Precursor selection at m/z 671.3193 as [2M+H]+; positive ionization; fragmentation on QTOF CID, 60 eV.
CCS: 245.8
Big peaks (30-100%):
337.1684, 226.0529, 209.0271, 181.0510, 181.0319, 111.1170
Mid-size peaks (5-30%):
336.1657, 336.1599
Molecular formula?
C18H25NO3S
What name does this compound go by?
N-(2,6-dimethylcyclohexyl)-1,1-dioxo-3,4-dihydro-2H-1lambda6-benzothiopyran-4-carboxamide
Annotated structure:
c12ccccc1C(C(=O)NC1C(C)CCCC1C)CCS2(=O)=O
